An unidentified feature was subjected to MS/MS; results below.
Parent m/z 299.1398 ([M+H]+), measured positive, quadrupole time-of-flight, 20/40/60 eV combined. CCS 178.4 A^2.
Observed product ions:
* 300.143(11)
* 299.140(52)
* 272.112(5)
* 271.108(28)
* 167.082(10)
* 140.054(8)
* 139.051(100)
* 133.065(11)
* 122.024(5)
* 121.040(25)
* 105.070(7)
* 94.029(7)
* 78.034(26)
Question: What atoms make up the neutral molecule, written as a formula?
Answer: C17H18N2O3
Question: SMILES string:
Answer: CCOc1ccc(C(=O)NC2CCOc3ccccc32)cn1
